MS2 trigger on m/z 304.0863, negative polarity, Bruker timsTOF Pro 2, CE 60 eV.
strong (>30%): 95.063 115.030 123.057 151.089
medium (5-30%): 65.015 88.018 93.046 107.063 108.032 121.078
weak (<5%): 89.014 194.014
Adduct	[M-H]-
Formula	C15H16ClN3O2
Smiles	Clc1cccc(-c2noc(NC3CCOC3C3CC3)n2)c1
